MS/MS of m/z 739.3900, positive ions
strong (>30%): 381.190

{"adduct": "[2M+Na]+", "formula": "C19H26N4O3", "instrument": "Bruker timsTOF Pro 2", "collision_energy": "stepped 20/40/60 eV", "ccs": "268.2"}
